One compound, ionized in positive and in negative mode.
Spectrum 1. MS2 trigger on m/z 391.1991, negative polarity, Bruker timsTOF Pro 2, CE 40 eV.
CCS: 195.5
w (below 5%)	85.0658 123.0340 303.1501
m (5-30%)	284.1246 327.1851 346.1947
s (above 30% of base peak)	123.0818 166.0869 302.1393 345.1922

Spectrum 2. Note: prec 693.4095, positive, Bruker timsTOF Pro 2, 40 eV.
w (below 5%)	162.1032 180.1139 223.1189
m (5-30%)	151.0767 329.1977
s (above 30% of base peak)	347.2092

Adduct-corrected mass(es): 346.2009 from 391.1991 as [M+HCOO]-; 346.2011 from 693.4095 as [2M+H]+.
{"formula": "C18H26N4O3", "fragments": "from the [2M+H]+ precursor, 347.2092 C18H27N4O3+; 329.1977 C18H25N4O2+; 180.1139 C9H14N3O+; 162.1032 C9H12N3+; 151.0767 C9H11O2+", "smiles": "Cc1oc(C(C)C)cc1C(=O)NCC1CC(c2nncn2C)CC1O"}
